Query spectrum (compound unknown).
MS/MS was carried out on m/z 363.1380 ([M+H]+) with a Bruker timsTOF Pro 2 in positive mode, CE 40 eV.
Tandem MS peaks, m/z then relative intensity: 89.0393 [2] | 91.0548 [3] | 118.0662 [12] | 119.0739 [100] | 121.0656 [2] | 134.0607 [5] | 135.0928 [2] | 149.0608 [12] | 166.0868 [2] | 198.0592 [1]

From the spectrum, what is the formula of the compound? C18H22N2O4S. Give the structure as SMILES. COCc1cccc(C(=O)NC(C)c2ccccc2NS(C)(=O)=O)c1.
